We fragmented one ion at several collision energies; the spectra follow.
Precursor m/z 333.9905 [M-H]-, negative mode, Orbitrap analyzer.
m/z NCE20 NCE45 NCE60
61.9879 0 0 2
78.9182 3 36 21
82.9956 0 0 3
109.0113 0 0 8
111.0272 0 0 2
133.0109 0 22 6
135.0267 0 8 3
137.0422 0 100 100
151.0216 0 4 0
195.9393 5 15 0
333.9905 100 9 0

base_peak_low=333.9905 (C15H13BrNOS-); base_peak_high=137.0422 (C8H9S-)
Label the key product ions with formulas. 195.9393 C7H3BrNO-; 137.0422 C8H9S-; 133.0109 C8H5S-; 78.9182 Br-. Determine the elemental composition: C15H14BrNOS. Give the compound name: N-(4-bromophenyl)-4,5,6,7-tetrahydro-1-benzothiophene-2-carboxamide. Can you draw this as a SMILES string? O=C(Nc1ccc(Br)cc1)c1cc2c(s1)CCCC2.
